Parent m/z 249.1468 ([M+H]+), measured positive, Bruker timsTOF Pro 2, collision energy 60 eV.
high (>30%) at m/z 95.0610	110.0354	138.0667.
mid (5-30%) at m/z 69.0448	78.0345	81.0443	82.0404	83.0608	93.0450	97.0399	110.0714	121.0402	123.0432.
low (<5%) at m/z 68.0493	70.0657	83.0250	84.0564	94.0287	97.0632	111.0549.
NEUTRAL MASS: 248.1386
PRECURSOR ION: C11H17N6O+
FRAGMENTS: 138.0667 C6H8N3O+, 121.0402 C6H5N2O+, 110.0714 C5H8N3+, 110.0354 C4H4N3O+, 95.0610 C5H7N2+, 82.0404 C3H4N3+, 78.0345 C5H4N+, 69.0448 C3H5N2+
FORMULA: C11H16N6O
RDBE: 7
GROUPS: urea; pyrazole
SMILES: CCn1cc(NC(=O)Nc2c(C)n[nH]c2C)cn1
